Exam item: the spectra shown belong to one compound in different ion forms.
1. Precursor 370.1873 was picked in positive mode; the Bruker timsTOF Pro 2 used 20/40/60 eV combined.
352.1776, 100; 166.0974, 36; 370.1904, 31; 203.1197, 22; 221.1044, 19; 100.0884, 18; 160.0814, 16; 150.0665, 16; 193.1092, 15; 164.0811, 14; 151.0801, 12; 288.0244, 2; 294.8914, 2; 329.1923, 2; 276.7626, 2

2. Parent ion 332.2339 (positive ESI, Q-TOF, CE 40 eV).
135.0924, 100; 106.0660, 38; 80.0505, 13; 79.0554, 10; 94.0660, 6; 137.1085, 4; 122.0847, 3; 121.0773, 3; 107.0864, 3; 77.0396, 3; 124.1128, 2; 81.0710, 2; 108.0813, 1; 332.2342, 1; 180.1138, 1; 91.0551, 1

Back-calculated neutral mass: 331.2241 from 370.1873 as [M+K]+; 331.2266 from 332.2339 as [M+H]+.
Formula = C19H29N3O2
Fragments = from the [M+K]+ precursor, 352.1776 C19H27KN3O+; 221.1044 C10H18KN2O+; 193.1092 C9H18KN2+; 166.0974 C8H12N3O+; 164.0811 C8H10N3O+
Smiles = CCOC1CC(NC(=O)N(C)C(C)c2ccncc2)C12CCCC2
